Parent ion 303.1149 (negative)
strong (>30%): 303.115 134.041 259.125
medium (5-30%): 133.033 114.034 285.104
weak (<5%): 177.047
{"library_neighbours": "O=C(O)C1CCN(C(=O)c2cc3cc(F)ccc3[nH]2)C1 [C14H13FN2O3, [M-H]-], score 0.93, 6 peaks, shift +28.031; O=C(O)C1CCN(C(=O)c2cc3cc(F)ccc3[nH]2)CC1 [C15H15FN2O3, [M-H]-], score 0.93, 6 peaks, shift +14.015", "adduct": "[M-H]-", "neutral_mass": "304.1223", "formula": "C16H17FN2O3", "precursor_ion": "C16H16FN2O3-", "groups": "carboxylic acid; amide; benzene ring; indole; piperidine; aryl fluoride", "smiles": "c12cc(C(=O)N3CCC(CC(=O)O)CC3)[nH]c1cccc2F", "instrument": "Bruker timsTOF Pro 2", "collision_energy": "stepped 20/40/60 eV", "ccs": "177.6"}
